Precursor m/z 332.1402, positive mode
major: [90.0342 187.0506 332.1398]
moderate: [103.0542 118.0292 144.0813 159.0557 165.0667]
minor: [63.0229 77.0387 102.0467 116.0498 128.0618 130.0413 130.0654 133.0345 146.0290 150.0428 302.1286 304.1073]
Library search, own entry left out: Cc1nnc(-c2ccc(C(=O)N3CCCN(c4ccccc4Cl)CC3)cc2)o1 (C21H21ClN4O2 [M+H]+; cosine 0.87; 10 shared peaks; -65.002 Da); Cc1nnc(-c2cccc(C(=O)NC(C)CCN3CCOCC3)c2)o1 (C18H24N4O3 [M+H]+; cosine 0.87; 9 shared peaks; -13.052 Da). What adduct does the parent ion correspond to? [M+H]+. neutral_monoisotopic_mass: 331.1321. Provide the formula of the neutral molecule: C20H17N3O2. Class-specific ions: 77.0387 = phenyl. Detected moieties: amide; benzene ring. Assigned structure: Cc1nnc(-c2cccc(C(=O)N3CC4(CC4)c4ccccc43)c2)o1. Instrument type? Bruker timsTOF Pro 2. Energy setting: stepped 20/40/60 eV. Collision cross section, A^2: 183.8.
